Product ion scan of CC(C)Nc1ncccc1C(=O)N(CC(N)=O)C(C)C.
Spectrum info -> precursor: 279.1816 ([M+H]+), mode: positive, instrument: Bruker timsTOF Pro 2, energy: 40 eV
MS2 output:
(163.087 21)
(145.076 100)
(123.056 6)
(121.040 26)
(104.049 2)
(93.045 9)
CCS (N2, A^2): 163.6
